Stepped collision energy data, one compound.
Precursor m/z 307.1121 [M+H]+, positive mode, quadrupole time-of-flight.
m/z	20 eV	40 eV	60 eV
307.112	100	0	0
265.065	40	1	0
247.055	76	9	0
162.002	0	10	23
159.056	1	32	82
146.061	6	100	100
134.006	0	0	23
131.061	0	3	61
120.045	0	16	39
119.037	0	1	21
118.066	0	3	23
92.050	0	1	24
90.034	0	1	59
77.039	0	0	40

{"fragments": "162.002 C8H4NOS+, 159.056 C9H7N2O+, 131.061 C8H7N2+, 77.039 C6H5+", "formula": "C15H18N2O3S", "smiles": "C(CC)OC(=O)C(C)Sc1nc2ccccc2c(=O)n1C"}
